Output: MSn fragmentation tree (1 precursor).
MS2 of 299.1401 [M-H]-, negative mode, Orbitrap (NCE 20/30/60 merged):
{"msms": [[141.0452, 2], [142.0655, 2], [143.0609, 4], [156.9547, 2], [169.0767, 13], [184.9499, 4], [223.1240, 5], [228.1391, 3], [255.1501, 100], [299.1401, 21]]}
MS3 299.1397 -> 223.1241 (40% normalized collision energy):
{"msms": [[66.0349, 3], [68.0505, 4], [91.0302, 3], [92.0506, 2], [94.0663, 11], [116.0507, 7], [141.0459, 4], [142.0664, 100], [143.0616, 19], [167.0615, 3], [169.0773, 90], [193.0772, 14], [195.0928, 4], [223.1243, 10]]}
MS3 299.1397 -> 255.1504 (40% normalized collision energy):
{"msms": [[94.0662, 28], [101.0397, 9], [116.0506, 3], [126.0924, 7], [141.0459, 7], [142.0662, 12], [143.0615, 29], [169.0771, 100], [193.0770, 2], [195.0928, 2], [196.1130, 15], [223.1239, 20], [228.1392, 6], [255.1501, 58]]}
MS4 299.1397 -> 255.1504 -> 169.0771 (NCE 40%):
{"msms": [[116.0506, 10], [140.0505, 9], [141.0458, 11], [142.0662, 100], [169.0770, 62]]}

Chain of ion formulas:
C17H19N2O3- -(C2H4O3)-> C15H15N2-
C17H19N2O3- -(CO2)-> C16H19N2O- -(C5H10O)-> C11H9N2-
Question: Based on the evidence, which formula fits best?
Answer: C17H20N2O3
Question: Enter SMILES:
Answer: COC1CCC(C(=O)O)(n2cc(-c3ccccc3)cn2)CC1
